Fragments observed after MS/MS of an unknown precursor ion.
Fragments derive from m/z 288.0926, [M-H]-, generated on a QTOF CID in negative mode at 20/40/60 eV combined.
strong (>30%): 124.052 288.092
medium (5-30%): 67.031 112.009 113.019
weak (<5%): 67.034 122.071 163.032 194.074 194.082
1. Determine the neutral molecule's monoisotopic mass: 289.0997
2. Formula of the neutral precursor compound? C13H15N5OS
3. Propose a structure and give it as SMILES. C(c1c(C)nc2sc(C)cn12)N(C)C(=O)c1cc[nH]n1
